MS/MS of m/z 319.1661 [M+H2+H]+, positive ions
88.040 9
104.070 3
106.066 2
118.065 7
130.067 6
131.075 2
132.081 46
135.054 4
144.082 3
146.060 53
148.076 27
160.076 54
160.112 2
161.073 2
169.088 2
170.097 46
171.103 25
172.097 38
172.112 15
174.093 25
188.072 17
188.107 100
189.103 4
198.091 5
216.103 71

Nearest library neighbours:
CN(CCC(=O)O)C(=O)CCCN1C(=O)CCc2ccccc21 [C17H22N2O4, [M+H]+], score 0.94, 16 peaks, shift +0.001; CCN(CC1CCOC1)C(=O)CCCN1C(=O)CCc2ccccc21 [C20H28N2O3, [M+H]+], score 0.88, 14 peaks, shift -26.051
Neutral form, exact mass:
316.1423
Which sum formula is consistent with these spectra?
C17H20N2O4
Top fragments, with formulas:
216.103 C13H14NO2+; 188.107 C12H14NO+; 160.076 C10H10NO+
Resolved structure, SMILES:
C1CCC(C(=O)OC)N1C(=O)c1ccc2c(c1)CCN2C(C)=O
Structure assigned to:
methyl 1-(1-acetyl-2,3-dihydro-1H-indole-5-carbonyl)pyrrolidine-2-carboxylate
Which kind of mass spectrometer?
Bruker timsTOF Pro 2
Collision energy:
40 eV
CCS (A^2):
173.2
